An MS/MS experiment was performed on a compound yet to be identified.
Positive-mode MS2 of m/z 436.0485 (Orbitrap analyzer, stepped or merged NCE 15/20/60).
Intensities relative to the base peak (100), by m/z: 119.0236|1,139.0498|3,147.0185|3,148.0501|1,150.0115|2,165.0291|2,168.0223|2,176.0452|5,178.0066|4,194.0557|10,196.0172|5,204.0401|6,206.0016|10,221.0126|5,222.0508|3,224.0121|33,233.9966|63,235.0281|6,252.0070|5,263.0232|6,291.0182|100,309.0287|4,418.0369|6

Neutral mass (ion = [M+H]+): 436.0485 - 1.0073 = 435.0412 Da.
Mass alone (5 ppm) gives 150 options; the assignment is C17H14ClN5O5S, error +1.9 ppm, RDBE 13.
Product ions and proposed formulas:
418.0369 C17H13ClN5O4S+, loss of water (H2O)
291.0182 C11H7N4O4S+, loss of C6H8ClNO
263.0232 C10H7N4O3S+, loss of C7H8ClNO2
235.0281 C9H7N4O2S+, loss of C8H8ClNO3
233.9966 C9H4N3O3S+, loss of C8H11ClN2O2
221.0126 C8H5N4O2S+, loss of C9H10ClNO3
206.0016 C8H4N3O2S+, loss of C9H11ClN2O3
204.0401 C9H6N3O3+, loss of C8H9ClN2O2S
176.0452 C8H6N3O2+, loss of C9H9ClN2O3S
We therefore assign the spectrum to c1cc(Cl)cc(NC(=O)CSc2nc3[nH]c(=O)c(CCC(=O)O)nc3c(=O)[nH]2)c1, a compound of formula C17H14ClN5O5S.
